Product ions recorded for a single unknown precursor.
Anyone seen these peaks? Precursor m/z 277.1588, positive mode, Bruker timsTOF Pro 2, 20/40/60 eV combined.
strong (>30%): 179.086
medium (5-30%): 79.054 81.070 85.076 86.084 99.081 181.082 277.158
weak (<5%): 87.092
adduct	[M+H]+
neutral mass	276.1508
precursor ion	C12H25N2O3S+
formula	C12H24N2O3S
smiles	CCS(=O)(=O)N1CCN(C(=O)CCC(C)C)CC1
